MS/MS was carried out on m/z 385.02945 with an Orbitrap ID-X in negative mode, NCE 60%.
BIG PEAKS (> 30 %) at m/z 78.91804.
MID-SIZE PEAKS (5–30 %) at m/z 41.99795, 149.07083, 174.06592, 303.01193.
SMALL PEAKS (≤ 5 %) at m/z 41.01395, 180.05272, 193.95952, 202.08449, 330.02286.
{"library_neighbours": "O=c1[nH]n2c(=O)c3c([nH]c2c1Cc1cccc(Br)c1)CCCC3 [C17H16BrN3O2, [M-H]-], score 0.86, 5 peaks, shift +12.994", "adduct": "[M-H]-", "formula": "C17H15BrN4O2", "fragments": "202.08449 C10H10N4O-; 174.06592 C9H8N3O-; 78.91804 Br-; 41.99795 CNO-", "diagnostic_ions": "78.91804 = bromide; 41.99795 = cyanate", "smiles": "O=C(Cn1c2c(c(=O)n3ncnc13)CCCC2)c1ccc(Br)cc1"}
